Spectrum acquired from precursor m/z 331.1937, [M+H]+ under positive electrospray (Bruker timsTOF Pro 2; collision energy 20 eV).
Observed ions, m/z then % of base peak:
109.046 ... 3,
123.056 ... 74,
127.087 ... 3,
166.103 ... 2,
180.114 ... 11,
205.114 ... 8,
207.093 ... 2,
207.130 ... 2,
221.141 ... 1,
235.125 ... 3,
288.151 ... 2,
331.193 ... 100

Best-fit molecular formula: C18H23FN4O
Elucidated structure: Cc1c(C(=O)N2CCCN(Cc3ccc(F)cc3)CC2)cnn1C
